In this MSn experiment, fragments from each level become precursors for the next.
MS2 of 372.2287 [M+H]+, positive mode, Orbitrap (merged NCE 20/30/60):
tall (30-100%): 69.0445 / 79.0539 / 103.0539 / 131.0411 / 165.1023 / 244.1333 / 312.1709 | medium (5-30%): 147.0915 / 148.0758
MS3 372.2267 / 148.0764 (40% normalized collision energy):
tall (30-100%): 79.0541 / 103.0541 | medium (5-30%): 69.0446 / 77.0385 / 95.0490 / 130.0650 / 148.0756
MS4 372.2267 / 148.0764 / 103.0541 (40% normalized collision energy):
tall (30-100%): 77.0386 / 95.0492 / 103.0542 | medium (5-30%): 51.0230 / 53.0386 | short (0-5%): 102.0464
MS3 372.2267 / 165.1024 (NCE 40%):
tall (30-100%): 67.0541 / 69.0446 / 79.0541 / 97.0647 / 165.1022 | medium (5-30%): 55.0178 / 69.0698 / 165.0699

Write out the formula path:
C21H30N3O3+, minus C12H20N2O2 gives C9H10NO+, minus CH3NO gives C8H7+
C21H30N3O3+, minus C12H17NO2 gives C9H13N2O+
{"formula": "C21H29N3O3", "smiles": "CC(C)OCc1ccccc1CC(=O)NC1CC(Cn2cccn2)CC1O"}
